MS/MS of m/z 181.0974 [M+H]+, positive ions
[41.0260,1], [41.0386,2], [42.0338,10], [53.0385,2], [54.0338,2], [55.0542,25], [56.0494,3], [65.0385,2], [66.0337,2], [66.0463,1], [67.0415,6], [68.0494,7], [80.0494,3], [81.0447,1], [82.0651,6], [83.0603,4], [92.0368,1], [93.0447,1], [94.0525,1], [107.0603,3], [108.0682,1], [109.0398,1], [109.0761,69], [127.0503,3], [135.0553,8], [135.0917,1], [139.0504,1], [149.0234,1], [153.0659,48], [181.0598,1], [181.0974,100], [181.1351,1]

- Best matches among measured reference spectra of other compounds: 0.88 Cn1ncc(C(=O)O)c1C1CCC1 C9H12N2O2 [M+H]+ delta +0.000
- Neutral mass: 180.0899
- Formula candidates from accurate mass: C9H12N2O2 (+1.4 ppm), C6H13FN2O3 (-5.0 ppm)
- What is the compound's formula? C9H12N2O2
- Deduced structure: Cn1ncc(C2CCC2)c1C(=O)O
- Which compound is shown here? 4-cyclobutyl-1-methyl-1H-pyrazole-5-carboxylic acid
- MS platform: Orbitrap ID-X, MSn scans merged into one pseudo-MS2
- Energy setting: NCE 20/30/40/45/60 merged
